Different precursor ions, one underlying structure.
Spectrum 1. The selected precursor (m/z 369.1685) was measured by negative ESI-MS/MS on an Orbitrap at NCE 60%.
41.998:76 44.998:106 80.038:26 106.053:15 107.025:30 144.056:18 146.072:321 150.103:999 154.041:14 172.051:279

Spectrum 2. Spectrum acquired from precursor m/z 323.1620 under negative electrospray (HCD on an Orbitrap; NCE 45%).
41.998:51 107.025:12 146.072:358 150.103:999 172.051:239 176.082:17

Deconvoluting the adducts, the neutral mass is 324.1703 from 369.1685 as [M+HCOO]-, 324.1693 from 323.1620 as [M-H]-.
Formula: C17H20N6O
Fragments: from the [M+HCOO]- precursor, 172.051 C9H6N3O-, 150.103 C8H12N3-, 146.072 C8H8N3-, 41.998 CNO-
Smiles: Cc1cc(NC(=O)N2CCCC(c3cn[nH]c3)C2)cn2ccnc12
